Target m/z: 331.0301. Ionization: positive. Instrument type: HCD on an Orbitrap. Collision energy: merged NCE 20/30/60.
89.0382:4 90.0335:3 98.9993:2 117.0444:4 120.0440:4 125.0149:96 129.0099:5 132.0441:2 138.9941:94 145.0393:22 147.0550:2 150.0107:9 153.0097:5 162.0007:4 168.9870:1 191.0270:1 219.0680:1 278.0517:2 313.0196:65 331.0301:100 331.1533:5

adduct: [M+H]+
candidate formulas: C16H11ClN2O2S (-0.5 ppm), C11H8F2N4O4S (-1.8 ppm), C19H4F2N2O2 (-3.8 ppm); 57 CHNOPSFCl formulas within 5 ppm
formula: C16H11ClN2O2S
fragments: 313.0196 C16H10ClN2OS+; 138.9941 C7H4ClO+; 125.0149 C7H6Cl+
groups: ketone, thioether, benzene ring, pyrimidine, aryl chloride
smiles: O=C(CSc1nc(=O)c2ccccc2[nH]1)c1ccc(Cl)cc1
